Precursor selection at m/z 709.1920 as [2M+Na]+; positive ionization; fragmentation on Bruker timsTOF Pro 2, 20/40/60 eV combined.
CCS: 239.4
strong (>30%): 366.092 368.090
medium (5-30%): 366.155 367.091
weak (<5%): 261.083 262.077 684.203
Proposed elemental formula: C16H22ClNO3S.
